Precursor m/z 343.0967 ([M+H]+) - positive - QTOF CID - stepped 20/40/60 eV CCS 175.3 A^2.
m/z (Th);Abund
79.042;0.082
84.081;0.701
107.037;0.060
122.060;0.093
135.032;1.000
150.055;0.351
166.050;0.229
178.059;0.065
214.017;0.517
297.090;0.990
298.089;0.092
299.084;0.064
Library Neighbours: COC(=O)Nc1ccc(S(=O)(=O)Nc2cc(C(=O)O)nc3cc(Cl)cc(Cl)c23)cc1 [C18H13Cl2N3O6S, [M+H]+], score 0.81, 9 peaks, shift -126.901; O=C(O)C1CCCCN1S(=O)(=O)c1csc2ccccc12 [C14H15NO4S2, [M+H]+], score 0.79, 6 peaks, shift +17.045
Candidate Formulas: C10H14F4N6OS (+2.4 ppm), C14H18N2O6S (+2.5 ppm), C12H21ClFN2O4P (-5.0 ppm), C12H17F3N2O4S (+9.7 ppm); 100 CHNOPSFCl formulas within 10 ppm
Formula: C14H18N2O6S
Precursor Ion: C14H19N2O6S+
Smiles: c1(NC(=O)OC)ccc(S(=O)(=O)N2CCCCC2C(=O)O)cc1
